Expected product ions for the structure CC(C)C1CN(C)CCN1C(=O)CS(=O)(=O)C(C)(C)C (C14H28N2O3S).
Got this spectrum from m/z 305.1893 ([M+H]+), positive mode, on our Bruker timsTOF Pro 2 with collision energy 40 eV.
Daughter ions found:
86.0609 ... 5
87.0926 ... 7
100.0764 ... 3
100.1127 ... 11
126.1283 ... 3
141.1394 ... 3
143.1551 ... 100
CCS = 169.0
